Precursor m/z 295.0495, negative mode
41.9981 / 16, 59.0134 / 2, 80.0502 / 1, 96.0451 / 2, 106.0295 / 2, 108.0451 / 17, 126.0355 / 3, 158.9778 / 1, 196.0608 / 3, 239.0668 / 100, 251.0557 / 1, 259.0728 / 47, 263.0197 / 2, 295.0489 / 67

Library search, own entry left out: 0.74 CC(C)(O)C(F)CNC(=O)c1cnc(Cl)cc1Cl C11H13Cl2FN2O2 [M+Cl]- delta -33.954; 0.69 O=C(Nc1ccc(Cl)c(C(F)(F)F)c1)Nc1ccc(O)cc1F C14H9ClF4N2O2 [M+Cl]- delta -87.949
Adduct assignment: [M+Cl]-
Formula: C10H13FN2O5
Main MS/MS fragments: 259.0728 C10H12FN2O5-; 239.0668 C10H11N2O5-; 41.9981 CNO-
Motif-indicating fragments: 41.9981 = cyanate
Can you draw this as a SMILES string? CC1(F)C(O)C(CO)OC1n1ccc(=O)[nH]c1=O
Instrument: Orbitrap ID-X
Which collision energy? stepped or merged NCE 15/20/60
